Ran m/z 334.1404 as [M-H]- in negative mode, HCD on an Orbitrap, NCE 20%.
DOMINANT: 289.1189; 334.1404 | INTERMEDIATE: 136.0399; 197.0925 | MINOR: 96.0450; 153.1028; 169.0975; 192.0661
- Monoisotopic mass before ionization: 335.1481
- Which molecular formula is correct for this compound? C16H21N3O5
- Looking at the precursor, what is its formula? C16H20N3O5-
- For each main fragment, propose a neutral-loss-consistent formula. 289.1189 C15H17N2O4-, 197.0925 C9H13N2O3-, 136.0399 C7H6NO2-
- Proposed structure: CC(C(=O)Nc1ccc2c(c1)OCO2)N1CCCC(O)(C(N)=O)C1
